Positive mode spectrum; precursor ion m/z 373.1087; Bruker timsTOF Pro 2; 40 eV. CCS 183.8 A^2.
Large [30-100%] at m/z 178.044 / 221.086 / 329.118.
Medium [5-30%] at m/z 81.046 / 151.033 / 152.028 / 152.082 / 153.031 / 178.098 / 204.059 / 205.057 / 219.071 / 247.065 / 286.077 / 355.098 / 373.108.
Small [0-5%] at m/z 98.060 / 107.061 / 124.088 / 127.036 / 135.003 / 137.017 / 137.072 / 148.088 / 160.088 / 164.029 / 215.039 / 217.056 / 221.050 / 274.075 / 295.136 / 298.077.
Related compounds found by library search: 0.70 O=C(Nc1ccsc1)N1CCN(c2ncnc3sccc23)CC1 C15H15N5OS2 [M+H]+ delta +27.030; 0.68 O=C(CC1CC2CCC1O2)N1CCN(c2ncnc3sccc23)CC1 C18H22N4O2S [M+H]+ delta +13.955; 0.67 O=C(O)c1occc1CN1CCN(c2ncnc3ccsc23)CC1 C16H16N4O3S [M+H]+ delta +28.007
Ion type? [M+H]+
Formula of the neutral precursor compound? C16H16N6O3S
Neutral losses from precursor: CO2 (carbon dioxide) to 329.118
Which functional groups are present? carboxylic acid; amide; piperazine; thiophene; pyrazole; pyrimidine
What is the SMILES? Cn1nc(C(=O)O)cc1C(=O)N1CCN(c2ncnc3ccsc23)CC1
Can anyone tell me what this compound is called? 1-methyl-5-(4-{thieno[3,2-d]pyrimidin-4-yl}piperazine-1-carbonyl)-1H-pyrazole-3-carboxylic acid
